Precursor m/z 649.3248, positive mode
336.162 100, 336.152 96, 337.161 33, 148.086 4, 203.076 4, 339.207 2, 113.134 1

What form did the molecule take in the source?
[2M+Na]+
Uncharged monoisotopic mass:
313.1678
Neutral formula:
C19H23NO3
Which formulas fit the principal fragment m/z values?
148.086 C8H13NaO+
Chemical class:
Organoheterocyclic compounds > Quinolines and derivatives
Structure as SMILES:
CC12CCC(C(=O)N3CCCc4ccccc43)(OC1=O)C2(C)C
Can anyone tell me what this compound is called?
4,7,7-trimethyl-1-(1,2,3,4-tetrahydroquinoline-1-carbonyl)-2-oxabicyclo[2.2.1]heptan-3-one
Instrument:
Bruker timsTOF Pro 2
Energy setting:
40 eV
CCS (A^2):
243.9
